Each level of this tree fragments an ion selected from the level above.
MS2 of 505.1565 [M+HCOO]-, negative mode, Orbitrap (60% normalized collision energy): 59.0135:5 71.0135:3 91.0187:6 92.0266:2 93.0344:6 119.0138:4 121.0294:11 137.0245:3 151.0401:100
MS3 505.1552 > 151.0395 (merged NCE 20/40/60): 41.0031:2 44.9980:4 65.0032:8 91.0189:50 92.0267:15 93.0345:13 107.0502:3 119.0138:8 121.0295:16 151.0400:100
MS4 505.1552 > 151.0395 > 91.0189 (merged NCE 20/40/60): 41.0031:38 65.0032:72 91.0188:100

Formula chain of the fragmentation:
C21H29O14- -(C13H22O11)-> C8H7O3- -(C2H4O2)-> C6H3O-
Neutral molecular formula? C20H28O12
Class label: Carbohydrates and carbohydrate conjugates
SMILES: COC(=O)c1ccccc1OC1OC(CO)C(O)C(O)C1OC1OC(C)C(O)C(O)C1O
